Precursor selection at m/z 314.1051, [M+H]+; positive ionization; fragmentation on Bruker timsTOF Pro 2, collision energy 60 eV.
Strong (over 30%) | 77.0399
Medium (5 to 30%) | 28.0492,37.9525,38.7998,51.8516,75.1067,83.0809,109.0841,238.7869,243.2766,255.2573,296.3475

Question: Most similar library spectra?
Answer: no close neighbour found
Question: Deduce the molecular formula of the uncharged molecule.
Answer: C14H19NO5S
Question: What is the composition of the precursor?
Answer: C14H20NO5S+
Question: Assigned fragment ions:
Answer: 77.0399 C6H5+
Question: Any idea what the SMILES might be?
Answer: C1(CNC(=O)COc2ccc(OC)cc2)CCS(=O)(=O)C1
